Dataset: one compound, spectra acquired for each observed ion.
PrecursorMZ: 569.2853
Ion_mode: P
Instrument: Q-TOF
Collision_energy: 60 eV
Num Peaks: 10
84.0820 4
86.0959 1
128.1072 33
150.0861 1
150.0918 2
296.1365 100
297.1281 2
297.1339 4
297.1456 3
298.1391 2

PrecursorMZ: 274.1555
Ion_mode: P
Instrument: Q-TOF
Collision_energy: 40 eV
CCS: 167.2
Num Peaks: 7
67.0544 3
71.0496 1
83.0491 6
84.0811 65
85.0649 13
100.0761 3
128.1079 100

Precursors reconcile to 273.1480 from 569.2853 as [2M+Na]+, 273.1482 from 274.1555 as [M+H]+.
From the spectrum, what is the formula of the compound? C15H19N3O2. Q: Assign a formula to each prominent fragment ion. from the [M+H]+ precursor, 128.1079 C7H14NO+; 85.0649 C5H9O+; 84.0811 C5H10N+; 83.0491 C5H7O+; 67.0544 C5H7+. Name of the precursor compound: methyl[(oxolan-2-yl)methyl][(5-phenyl-1,3,4-oxadiazol-2-yl)methyl]amine. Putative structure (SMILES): CN(Cc1nnc(-c2ccccc2)o1)CC1CCCO1.
